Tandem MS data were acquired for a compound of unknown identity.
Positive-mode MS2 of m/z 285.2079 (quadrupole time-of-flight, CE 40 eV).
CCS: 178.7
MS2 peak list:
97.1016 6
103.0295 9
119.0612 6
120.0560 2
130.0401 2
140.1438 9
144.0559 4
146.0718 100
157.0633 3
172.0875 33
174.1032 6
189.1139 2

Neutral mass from [M+H]+: 285.2079 - 1.0073 = 284.2006 Da.
Mass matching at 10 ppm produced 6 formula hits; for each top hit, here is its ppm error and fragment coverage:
C17H24N4 +1.9 ppm, 95%
C14H25FN4O -2.2 ppm, 8%
C7H22F2N10 +3.3 ppm, 26%
C16H29ClN2 -4.6 ppm, 8%
The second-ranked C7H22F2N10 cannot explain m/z 140.1438, whereas C17H24N4 assigns it as C9H18N+.
Scoring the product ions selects C17H24N4 (mass error +1.9 ppm, RDBE 8).
Assigned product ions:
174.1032 C10H12N3+, loss of C7H13N
172.0875 C10H10N3+, loss of C7H15N
146.0718 C8H8N3+, loss of C9H17N
140.1438 C9H18N+, loss of C8H7N3
119.0612 C7H7N2+, loss of C10H18N2
103.0295 C6H3N2+, loss of C11H22N2
97.1016 C7H13+, loss of C10H12N4
Fragments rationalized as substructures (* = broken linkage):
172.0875 *CCN(CC*)c1cc(C#N)ccn1
103.0295 *c1cc(C#N)ccn1
97.1016 *CC1CCCCC1
Identified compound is 2-[4-(cyclohexylmethyl)piperazin-1-yl]pyridine-4-carbonitrile; C17H24N4; N#Cc1ccnc(N2CCN(CC3CCCCC3)CC2)c1
